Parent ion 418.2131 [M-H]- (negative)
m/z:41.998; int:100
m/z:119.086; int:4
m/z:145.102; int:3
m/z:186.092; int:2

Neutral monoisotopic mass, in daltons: 419.2209. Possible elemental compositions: C25H29N3O3 (-1.2 ppm), C19H35Cl2N5O (-3.6 ppm), C17H36ClF2N3O2S (+4.5 ppm), C14H32ClF2N7O3 (-4.6 ppm); 40 CHNOPSFCl formulas within 5 ppm. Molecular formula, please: C25H29N3O3. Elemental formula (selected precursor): C25H28N3O3-. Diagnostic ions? 41.998 = cyanate. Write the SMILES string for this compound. O=C1NC(=O)NC1(C)c1ccc(C(=O)N2CCC(Cc3ccc(C)c(C)c3)CC2)cc1. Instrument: Orbitrap ID-X. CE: NCE 60.
